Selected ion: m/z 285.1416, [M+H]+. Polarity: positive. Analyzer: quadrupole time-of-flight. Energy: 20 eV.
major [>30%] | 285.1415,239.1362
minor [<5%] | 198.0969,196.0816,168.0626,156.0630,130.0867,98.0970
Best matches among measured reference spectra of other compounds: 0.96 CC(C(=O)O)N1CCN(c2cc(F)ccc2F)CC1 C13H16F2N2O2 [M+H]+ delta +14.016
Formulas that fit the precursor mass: C14H18F2N2O2 (+2.4 ppm), C17H17FN2O (+6.4 ppm), C11H22F2N2O2S (-9.4 ppm); 22 CHNOPSFCl formulas within 10 ppm
What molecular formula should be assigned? C14H18F2N2O2
Which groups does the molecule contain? carboxylic acid, tertiary amine, aniline nitrogen, benzene ring, piperazine, aryl fluoride
Resolved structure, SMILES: CCC(C(=O)O)N1CCN(c2cc(F)ccc2F)CC1
What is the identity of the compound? 2-[4-(2,5-difluorophenyl)piperazin-1-yl]butanoic acid
